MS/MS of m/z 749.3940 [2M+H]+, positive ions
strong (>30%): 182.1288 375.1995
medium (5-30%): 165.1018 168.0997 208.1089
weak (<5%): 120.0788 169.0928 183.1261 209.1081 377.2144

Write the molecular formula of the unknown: C17H25F3N4O2
Assigned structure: CCc1n[nH]c(=O)c(CNC(=O)NC2CCC(C(F)(F)F)CC2)c1CC
MS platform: Bruker timsTOF Pro 2
Which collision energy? stepped 20/40/60 eV
Collision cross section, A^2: 267.1
